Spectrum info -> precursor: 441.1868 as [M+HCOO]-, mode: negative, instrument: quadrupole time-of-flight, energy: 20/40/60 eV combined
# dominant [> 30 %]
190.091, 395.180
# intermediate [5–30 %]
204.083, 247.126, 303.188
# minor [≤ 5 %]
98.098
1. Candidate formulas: C20H29FN2O3S (+0.8 ppm), C18H26F2N6S (-5.5 ppm), C14H29ClF4N4O2 (-7.4 ppm), C25H29FOS (-9.4 ppm); 92 CHNOPSFCl formulas within 10 ppm
2. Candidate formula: C20H29FN2O3S
3. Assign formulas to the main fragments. 395.180 C20H28FN2O3S-; 303.188 C18H24FN2O-; 247.126 C14H16FN2O-; 204.083 C12H11FNO-; 190.091 C8H16NO2S-; 98.098 C6H12N-
4. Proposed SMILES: CCC1(CC)CN(C(=O)NC(c2ccc(F)c(C)c2)C2CC2)CCS1(=O)=O
